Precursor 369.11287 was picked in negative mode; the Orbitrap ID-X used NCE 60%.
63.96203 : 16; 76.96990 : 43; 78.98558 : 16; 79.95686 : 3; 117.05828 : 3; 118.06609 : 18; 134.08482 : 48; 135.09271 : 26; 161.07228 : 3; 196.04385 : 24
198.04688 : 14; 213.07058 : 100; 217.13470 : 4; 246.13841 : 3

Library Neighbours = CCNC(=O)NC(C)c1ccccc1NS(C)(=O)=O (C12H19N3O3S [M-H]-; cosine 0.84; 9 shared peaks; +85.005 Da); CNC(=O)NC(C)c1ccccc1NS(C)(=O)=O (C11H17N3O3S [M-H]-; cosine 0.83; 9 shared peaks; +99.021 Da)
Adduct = [M-H]-
Candidate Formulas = C15H28FO3PS2 (0.0 ppm), C16H22N2O6S (+0.8 ppm), C10H20F5N4O3P (+2.2 ppm), C17H15FN6O3 (+3.2 ppm); 62 CHNOPSFCl formulas within 5 ppm
Formula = C16H22N2O6S
Fragments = 213.07058 C9H13N2O2S-; 196.04385 C9H10NO2S-; 135.09271 C8H11N2-; 134.08482 C8H10N2-; 118.06609 C8H8N-; 78.98558 CH3O2S-; 76.96990 CHO2S-; 63.96203 O2S-
Rdbe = 7
Name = 4-{[1-(3-methanesulfonamidophenyl)ethyl]carbamoyl}oxane-4-carboxylic acid
Smiles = c1ccc(NS(C)(=O)=O)cc1C(C)NC(=O)C1(C(=O)O)CCOCC1
